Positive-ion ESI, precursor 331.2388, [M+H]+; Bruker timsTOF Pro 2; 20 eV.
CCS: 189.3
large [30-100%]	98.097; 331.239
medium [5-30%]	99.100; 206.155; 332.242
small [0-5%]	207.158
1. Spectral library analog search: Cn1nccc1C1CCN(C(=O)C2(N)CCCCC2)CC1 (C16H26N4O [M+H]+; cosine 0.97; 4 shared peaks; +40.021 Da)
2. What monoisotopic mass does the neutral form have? 330.2307
3. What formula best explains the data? C20H30N2O2
4. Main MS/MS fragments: 206.155 C13H20NO+; 98.097 C6H12N+
5. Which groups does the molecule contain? amide; secondary amine; benzene ring; piperidine; pyrrolidine
6. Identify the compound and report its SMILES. CCC1(C(=O)N2CCC(Oc3cc(C)ccc3C)CC2)CCCN1
